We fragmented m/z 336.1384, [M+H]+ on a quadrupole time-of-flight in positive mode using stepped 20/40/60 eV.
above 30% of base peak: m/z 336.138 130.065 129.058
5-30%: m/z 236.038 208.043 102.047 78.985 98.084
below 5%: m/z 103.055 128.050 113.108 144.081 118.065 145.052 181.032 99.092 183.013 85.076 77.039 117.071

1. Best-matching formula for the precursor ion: C16H22N3O3S+
2. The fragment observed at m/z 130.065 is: C9H8N+
3. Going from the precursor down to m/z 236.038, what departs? C5H12N2
4. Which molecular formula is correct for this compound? C16H21N3O3S
5. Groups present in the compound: secondary amine, tertiary amine, benzene ring, piperazine
6. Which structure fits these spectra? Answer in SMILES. CC1CN(Cc2coc(-c3ccc(S(C)(=O)=O)cc3)n2)CCN1
